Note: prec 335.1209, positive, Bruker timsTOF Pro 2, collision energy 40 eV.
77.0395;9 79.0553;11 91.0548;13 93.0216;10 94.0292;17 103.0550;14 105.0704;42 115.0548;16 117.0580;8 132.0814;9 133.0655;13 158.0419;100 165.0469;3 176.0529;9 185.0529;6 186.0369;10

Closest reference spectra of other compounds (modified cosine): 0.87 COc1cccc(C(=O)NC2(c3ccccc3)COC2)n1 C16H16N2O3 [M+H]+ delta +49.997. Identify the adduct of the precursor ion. [M+H]+. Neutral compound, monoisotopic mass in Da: 334.1129. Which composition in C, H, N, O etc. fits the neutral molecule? C17H16F2N2O3. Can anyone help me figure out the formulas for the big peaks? 186.0369 C8H6F2NO2+; 185.0529 C8H7F2N2O+; 158.0419 C7H6F2NO+; 115.0548 C9H7+; 105.0704 C8H9+; 94.0292 C5H4NO+; 91.0548 C7H7+. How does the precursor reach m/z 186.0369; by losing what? C9H11NO. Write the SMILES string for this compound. O=C(NC1(c2ccccc2)COC1)c1cccc(OCC(F)F)n1.
